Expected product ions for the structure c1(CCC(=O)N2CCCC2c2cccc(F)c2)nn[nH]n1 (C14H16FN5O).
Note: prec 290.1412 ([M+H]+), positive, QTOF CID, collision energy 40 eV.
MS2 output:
HIGH (> 30 %)	149.077,109.045
MID (5–30 %)	125.046,129.070,134.053,147.061
LOW (≤ 5 %)	128.062,121.045,133.045,127.055
Collision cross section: 166.8
